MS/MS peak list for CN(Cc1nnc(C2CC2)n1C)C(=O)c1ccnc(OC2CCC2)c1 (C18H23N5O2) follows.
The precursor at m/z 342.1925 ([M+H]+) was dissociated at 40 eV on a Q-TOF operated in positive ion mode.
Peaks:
68.0500=12, 82.0656=6, 94.0296=12, 122.0245=87, 124.0879=9, 136.0877=100, 148.0399=4, 148.0759=4, 176.0713=52, 245.1036=18, 288.1456=9, 342.1919=6
Ion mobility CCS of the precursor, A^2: 194.2
